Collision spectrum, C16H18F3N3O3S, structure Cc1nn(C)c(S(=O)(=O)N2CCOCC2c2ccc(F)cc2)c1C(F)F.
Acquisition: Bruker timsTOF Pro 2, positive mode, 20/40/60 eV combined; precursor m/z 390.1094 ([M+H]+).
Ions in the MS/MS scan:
104.031|5; 122.084|4; 127.067|5 = C6H8FN2+; 131.042|6 = C5H5F2N2+; 147.073|10 = C6H9F2N2+; 148.088|6; 159.073|15; 205.045|4; 209.020|5; 232.055|41; 252.062|23; 390.110|100 = C16H19F3N3O3S+
CCS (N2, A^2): 173.7
